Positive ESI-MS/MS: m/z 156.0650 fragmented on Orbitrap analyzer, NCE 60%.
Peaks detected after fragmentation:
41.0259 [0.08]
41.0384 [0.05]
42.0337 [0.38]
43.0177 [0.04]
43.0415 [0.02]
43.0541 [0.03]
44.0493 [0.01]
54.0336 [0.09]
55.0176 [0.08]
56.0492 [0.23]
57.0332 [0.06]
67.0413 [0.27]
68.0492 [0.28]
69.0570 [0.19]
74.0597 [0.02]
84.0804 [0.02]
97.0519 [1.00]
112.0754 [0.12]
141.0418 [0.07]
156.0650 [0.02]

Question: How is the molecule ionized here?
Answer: [M+H]+
Question: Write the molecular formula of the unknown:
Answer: C7H9NO3
Question: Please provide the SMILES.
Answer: CCc1nc(C)c(C(=O)O)o1
